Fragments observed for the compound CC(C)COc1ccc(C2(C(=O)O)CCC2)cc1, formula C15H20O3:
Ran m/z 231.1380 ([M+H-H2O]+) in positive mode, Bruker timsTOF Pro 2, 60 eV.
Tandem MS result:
strong (>30%): 77.0389 [C6H5+] 79.0545 [C6H7+] 103.0546 [C8H7+] 105.0705 [C8H9+] 107.0496 [C7H7O+] 115.0552 [C9H7+]
medium (5-30%): 89.0390 [C7H5+] 91.0543 [C7H7+] 94.0415 [C6H6O+] 118.0415 [C8H6O+] 128.0630 [C10H8+] 131.0497 [C9H7O+] 133.0654 [C9H9O+]
weak (<5%): 119.0496 [C8H7O+] 127.0535 [C10H7+] 147.0437 [C9H7O2+]
CCS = 154.6
